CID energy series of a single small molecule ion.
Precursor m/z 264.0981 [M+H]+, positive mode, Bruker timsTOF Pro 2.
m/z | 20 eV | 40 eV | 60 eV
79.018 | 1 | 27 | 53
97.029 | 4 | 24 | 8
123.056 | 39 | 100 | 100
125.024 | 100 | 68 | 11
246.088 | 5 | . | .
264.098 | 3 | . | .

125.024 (C6H5O3+) rules the low-energy spectrum, and 123.056 (C6H7N2O+) rules the high-energy one.
Question: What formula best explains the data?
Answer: C12H13N3O4
Question: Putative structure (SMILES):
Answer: c1(C)cc(C(=O)NCc2ccc(C(=O)O)o2)nn1C
Question: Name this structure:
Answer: 5-{[(1,5-dimethyl-1H-pyrazol-3-yl)formamido]methyl}furan-2-carboxylic acid
